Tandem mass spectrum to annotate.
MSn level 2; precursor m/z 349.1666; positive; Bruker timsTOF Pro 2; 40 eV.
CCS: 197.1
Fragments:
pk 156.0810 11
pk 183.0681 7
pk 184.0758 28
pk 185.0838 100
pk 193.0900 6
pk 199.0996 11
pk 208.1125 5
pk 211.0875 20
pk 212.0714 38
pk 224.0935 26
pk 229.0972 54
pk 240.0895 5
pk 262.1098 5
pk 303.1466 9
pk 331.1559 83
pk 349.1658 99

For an [M+H]+ ion, the uncharged species has mass 349.1666 - 1.0073 = 348.1593 Da.
63 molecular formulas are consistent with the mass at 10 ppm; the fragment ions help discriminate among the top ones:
C20H20N4O2 +2.0 ppm, 100%
C10H18F2N10O2 +3.2 ppm, 100%
C13H17FN10O +6.4 ppm, 100%
Parsimony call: C20H20N4O2 (+2.0 ppm, RDBE 13) beats C10H18F2N10O2, which covers the fragments equally but needs more heteroatom kinds.
Fragment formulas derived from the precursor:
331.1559 C20H19N4O+, loss of water (H2O)
229.0972 C13H13N2O2+, loss of C7H8N2
224.0935 C14H12N2O+, loss of C6H9N2O
212.0714 C13H10NO2+, loss of C7H11N3
184.0758 C12H10NO+, loss of C8H11N3O
Here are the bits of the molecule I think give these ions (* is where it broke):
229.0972 *NC(=O)c1ccc(C)c(Oc2ccncc2)c1
212.0714 *C(=O)c1ccc(C)c(Oc2ccncc2)c1
184.0758 *c1ccc(C)c(Oc2ccncc2)c1
Here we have N-(3-cyclopropyl-4-methyl-1H-pyrazol-5-yl)-4-methyl-3-(pyridin-4-yloxy)benzamide, C20H20N4O2, whose SMILES is [nH]1nc(C2CC2)c(C)c1NC(=O)c1ccc(C)c(Oc2ccncc2)c1.
